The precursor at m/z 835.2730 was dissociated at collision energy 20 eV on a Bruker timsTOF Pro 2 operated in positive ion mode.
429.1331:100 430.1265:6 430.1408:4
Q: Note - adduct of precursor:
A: [2M+Na]+
Q: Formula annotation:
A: C20H18F4N4O
Q: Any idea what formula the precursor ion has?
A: C40H36F8N8NaO2+
